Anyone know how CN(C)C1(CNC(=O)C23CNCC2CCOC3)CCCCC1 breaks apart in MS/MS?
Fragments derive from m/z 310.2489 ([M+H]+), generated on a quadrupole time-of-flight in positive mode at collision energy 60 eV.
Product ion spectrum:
m/z;Intensity [%];annotation
67.055;29.2;C5H7+
68.050;16.4;C4H6N+
77.039;16.7;C6H5+
79.055;39.6;C6H7+
80.050;15.3;C5H6N+
81.070;14.3;C6H9+
82.066;46.0;C5H8N+
91.055;9.2;C7H7+
92.050;17.4;C6H6N+
93.058;15.9;C6H7N+
94.066;23.9;C6H8N+
95.086;37.1;C7H11+
96.081;15.5;C6H10N+
97.066;64.3;C6H9O+
108.082;17.2;C7H10N+
117.046;26.8;
119.061;65.3;C7H7N2+
125.060;29.8;C7H9O2+
126.092;44.4;C7H12NO+
145.077;100.0;
